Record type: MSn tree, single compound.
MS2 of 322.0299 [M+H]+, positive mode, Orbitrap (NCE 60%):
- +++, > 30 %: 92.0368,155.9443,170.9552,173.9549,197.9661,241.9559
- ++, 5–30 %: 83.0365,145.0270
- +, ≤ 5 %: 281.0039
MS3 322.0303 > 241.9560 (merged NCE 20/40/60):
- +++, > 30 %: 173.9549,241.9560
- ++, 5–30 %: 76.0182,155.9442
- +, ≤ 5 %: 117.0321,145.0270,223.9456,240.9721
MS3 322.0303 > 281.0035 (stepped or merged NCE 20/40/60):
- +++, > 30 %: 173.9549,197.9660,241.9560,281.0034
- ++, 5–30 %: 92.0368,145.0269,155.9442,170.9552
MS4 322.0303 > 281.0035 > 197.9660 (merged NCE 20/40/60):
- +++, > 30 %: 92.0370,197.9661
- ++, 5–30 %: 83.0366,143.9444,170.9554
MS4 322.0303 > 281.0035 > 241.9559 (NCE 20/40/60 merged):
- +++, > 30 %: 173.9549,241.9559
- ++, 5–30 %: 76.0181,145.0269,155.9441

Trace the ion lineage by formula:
C12H13BrN5O+ -(C2H3N)-> C10H10BrN4O+ -(C4H5NO)-> C6H5BrN3+
Q: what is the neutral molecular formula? C12H12BrN5O. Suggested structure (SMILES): CCC(CC#N)NC(=O)c1nnc2ccc(Br)cn12.
